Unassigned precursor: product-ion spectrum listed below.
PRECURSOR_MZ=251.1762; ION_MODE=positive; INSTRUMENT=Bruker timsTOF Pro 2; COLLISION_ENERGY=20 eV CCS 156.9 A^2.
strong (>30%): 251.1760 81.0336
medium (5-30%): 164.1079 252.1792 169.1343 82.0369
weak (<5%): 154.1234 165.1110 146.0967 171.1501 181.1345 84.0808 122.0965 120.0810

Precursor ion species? [M+H]+. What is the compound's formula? C14H22N2O2. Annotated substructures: amide, tertiary amine, piperidine, furan. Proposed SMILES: CC(C)C(=O)NC1CCCN(Cc2ccco2)C1. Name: N-{1-[(furan-2-yl)methyl]piperidin-3-yl}-2-methylpropanamide.
